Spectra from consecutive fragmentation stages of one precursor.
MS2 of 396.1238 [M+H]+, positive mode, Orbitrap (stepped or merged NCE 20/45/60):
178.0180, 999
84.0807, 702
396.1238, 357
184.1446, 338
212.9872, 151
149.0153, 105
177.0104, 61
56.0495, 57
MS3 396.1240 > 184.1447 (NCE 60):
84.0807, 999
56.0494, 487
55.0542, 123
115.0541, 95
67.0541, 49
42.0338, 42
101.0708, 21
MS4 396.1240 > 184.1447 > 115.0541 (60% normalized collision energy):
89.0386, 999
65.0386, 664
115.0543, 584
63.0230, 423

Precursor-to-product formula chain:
C19H24Cl2N3O2+ -(C10H6Cl2O)-> C9H18N3O+ -(H11N3O)-> C9H7+
What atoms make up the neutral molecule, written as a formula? C19H23Cl2N3O2
In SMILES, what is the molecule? O=C(C1CC1c1ccc(Cl)cc1Cl)N1CCCC(N2CCNCC2=O)C1
